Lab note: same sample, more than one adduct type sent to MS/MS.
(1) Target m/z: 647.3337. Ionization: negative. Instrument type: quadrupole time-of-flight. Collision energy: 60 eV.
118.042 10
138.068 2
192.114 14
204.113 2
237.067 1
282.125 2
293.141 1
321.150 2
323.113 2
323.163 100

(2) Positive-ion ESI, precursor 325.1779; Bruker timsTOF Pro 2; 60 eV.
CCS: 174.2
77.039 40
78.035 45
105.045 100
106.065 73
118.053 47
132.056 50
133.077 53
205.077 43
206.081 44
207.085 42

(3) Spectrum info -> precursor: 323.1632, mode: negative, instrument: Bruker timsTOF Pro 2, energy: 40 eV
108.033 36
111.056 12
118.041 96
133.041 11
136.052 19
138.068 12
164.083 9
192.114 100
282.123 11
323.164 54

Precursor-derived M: 324.1705 from 647.3337 as [2M-H]-; 324.1706 from 325.1779 as [M+H]+; 324.1705 from 323.1632 as [M-H]-.
Give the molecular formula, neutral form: C17H20N6O. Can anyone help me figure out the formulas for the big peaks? from the [2M-H]- precursor, 323.163 C17H19N6O-; 192.114 C10H14N3O-; 118.042 C6H4N3-. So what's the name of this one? 3-[1-(2-cyanopyridin-3-yl)piperidin-3-yl]-N,N-dimethyl-1H-pyrazole-4-carboxamide. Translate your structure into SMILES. CN(C)C(=O)c1c[nH]nc1C1CCCN(c2cccnc2C#N)C1.
